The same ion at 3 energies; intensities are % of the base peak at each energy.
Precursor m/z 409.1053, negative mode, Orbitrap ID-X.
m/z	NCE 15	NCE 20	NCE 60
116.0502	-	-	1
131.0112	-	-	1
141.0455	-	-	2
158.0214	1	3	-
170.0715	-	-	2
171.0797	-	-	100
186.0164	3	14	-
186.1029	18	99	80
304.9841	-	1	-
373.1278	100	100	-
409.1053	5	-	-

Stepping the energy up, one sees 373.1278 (C19H16F3N4O-) lose its lead to 171.0797 (C10H9N3-).
{"adduct": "[M+Cl]-", "fragments": "373.1278 C19H16F3N4O-, 186.1029 C11H12N3-, 171.0797 C10H9N3-", "formula": "C19H17F3N4O", "name": "3-(1,3-dimethyl-4-phenyl-1H-pyrazol-5-yl)-1-[(3,4,5-trifluorophenyl)methyl]urea", "smiles": "Cc1nn(C)c(NC(=O)NCc2cc(F)c(F)c(F)c2)c1-c1ccccc1"}
